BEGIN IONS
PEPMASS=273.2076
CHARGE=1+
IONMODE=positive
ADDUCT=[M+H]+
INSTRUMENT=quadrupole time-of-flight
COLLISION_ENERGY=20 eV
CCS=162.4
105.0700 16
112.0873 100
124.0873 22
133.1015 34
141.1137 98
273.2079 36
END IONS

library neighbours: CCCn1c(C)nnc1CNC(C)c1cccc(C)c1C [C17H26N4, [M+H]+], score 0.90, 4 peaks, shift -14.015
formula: C16H24N4
rdbe: 7
smiles: CCc1nnc(CNC(CC)c2ccc(C)cc2)n1C
